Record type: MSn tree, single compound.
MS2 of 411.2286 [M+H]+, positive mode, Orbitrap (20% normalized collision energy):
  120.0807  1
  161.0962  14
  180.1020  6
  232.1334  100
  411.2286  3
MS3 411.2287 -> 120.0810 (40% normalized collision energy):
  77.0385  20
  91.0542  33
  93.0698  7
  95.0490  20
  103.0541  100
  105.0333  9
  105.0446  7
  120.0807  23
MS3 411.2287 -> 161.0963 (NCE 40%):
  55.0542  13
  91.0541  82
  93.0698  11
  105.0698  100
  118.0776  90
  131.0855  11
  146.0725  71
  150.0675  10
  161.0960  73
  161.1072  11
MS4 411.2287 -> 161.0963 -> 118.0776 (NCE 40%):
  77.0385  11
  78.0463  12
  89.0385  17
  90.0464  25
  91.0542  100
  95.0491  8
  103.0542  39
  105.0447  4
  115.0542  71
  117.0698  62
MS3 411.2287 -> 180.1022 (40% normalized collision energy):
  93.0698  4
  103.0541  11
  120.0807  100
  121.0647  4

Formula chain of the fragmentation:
C24H31N2O4+ -(C16H21NO4)-> C8H10N+
C24H31N2O4+ -(C13H18N2O3)-> C11H13O+ -(C2H3O)-> C9H10+
C24H31N2O4+ -(C14H17NO2)-> C10H14NO2+
What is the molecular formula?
C24H30N2O4
Structure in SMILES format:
COC(=O)C(Cc1ccccc1)NC(=O)CCNC(=O)c1ccc(C(C)(C)C)cc1
